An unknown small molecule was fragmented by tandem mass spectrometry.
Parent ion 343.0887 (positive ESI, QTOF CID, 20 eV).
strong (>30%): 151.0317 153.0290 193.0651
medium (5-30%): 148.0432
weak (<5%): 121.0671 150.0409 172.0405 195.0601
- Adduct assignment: [M+H]+
- Neutral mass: 342.0805
- Which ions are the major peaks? 151.0317 C9H8Cl+, 148.0432 C5H10NO2S+
- Write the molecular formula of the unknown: C15H19ClN2O3S
- Hydrogen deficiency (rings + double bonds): 7
- Candidate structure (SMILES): O=C(CN1CCS(=O)(=O)CC1)NC1CCc2c(Cl)cccc21
